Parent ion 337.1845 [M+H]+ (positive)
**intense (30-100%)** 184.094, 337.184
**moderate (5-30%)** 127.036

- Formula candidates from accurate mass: C17H22F2N4O (+3.1 ppm), C11H24N6O6 (+4.4 ppm), C12H25FN6O2S (+8.5 ppm); 29 CHNOPSFCl formulas within 10 ppm
- Top-ranked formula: C17H22F2N4O
- Annotated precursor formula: C17H23F2N4O+
- Annotate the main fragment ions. 184.094 C10H12F2N+, 127.036 C7H5F2+
- Double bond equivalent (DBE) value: 8
- What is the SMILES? CCN(CC(=O)Nc1c(C)nn(C)c1C)Cc1c(F)cccc1F
- Instrument: Bruker timsTOF Pro 2
- Collision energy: 20 eV
- Collision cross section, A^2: 174.4
